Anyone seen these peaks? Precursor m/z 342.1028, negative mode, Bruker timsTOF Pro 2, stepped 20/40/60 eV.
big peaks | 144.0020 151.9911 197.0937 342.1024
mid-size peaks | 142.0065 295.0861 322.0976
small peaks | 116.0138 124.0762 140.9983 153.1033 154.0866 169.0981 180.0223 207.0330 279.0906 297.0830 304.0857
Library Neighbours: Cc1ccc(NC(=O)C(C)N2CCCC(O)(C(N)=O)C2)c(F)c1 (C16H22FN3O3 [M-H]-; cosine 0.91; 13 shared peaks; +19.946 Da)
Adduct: [M-H]-
Candidate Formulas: C15H19ClFN3O3 (+0.5 ppm), C12H20ClF2N3O4 (-2.8 ppm), C10H23Cl2N7S (-3.5 ppm), C13H18ClF4N3O (+7.6 ppm); 66 CHNOPSFCl formulas within 10 ppm
Formula: C15H19ClFN3O3
Fragments: 322.0976 C15H17ClN3O3-, 295.0861 C14H16ClN2O3-, 279.0906 C14H16ClN2O2-, 197.0937 C9H13N2O3-, 151.9911 C7H3ClNO-, 144.0020 C6H4ClFN-, 116.0138 C7H2NO-
Name: 1-{1-[(5-chloro-2-fluorophenyl)carbamoyl]ethyl}-3-hydroxypiperidine-3-carboxamide
Smiles: CC(C(=O)Nc1cc(Cl)ccc1F)N1CCCC(O)(C(N)=O)C1
